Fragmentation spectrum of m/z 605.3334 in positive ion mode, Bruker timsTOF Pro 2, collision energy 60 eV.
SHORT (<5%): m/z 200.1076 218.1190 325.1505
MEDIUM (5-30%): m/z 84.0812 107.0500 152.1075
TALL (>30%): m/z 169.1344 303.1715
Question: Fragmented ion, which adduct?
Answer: [2M+H]+
Question: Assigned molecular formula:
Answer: C17H22N2O3
Question: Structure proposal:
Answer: C1CN(C(=O)Cc2ccc(O)cc2)CCC1N1CCCC1=O
Question: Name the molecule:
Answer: 1-{1-[2-(4-hydroxyphenyl)acetyl]piperidin-4-yl}pyrrolidin-2-one
